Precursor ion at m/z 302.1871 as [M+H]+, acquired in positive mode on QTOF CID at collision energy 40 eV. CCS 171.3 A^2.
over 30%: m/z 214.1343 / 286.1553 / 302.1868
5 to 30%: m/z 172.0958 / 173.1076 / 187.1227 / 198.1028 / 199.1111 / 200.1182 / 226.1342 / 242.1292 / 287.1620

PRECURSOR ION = C17H24N3O2+
FRAGMENTS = 287.1620 C16H21N3O2+, 286.1553 C16H20N3O2+, 242.1292 C14H16N3O+, 226.1342 C14H16N3+, 214.1343 C13H16N3+, 200.1182 C12H14N3+, 198.1028 C12H12N3+, 173.1076 C11H13N2+
NEUTRAL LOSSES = CH3 (a methyl radical) to 287.1620; C4H8O2 (C4H8O2) to 214.1343
FORMULA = C17H23N3O2
RDBE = 8
GROUPS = methoxy; aniline nitrogen; benzene ring; morpholine; pyrimidine
SMILES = COCC1CN(c2ncnc3ccc(C(C)C)cc23)CCO1
